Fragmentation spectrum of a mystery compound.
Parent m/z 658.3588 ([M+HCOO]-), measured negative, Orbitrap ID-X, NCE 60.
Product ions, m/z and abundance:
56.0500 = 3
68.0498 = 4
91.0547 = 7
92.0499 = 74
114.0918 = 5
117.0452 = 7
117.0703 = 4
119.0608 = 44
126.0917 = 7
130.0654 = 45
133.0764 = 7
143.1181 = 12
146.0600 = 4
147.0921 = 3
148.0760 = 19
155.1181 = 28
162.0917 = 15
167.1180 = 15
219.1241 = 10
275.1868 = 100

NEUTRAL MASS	613.3628
PRECURSOR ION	C37H48N5O6-
FRAGMENTS	130.0654 C9H8N-; 119.0608 C7H7N2-; 92.0499 C6H6N-
FORMULA	C36H47N5O4
RDBE	16
GROUPS	amide; alcohol; tertiary amine; benzene ring; pyridine; piperazine
NAME	indinavir
SMILES	CC(C)(C)NC(=O)C1CN(Cc2cccnc2)CCN1CC(O)CC(Cc1ccccc1)C(=O)NC1c2ccccc2CC1O
